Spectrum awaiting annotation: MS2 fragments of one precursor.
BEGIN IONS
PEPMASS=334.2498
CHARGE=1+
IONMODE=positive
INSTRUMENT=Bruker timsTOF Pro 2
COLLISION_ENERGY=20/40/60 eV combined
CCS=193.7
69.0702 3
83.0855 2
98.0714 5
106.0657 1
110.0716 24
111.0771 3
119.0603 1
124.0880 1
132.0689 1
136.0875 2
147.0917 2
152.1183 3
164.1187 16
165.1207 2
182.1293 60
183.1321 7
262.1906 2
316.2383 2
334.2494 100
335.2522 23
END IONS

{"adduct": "[M+H]+", "neutral_mass": "333.2416", "precursor_ion": "C19H32N3O2+", "fragments": "182.1293 C9H16N3O+, 164.1187 C9H14N3+, 110.0716 C5H8N3+, 98.0714 C4H8N3+", "formula": "C19H31N3O2", "rdbe": "6", "smiles": "Cn1nc(C2CCCOC2)cc1NC(=O)CC1CCCC(C)(C)C1", "name": "2-(3,3-dimethylcyclohexyl)-N-[1-methyl-3-(oxan-3-yl)-1H-pyrazol-5-yl]acetamide"}
